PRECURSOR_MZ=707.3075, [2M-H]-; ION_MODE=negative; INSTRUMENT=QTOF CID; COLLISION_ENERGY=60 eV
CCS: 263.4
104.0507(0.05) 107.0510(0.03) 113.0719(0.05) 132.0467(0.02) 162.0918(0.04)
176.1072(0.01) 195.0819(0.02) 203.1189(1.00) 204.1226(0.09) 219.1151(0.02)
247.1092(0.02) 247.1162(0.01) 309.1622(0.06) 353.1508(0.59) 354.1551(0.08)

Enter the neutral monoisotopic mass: 354.1580
What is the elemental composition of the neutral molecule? C20H22N2O4
Fragment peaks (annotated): 353.1508 C20H21N2O4-; 309.1622 C19H21N2O2-; 203.1189 C12H15N2O-
Output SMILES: C1c2ccccc2OCCN1C(C)C(=O)NCc1ccc(C(=O)O)cc1
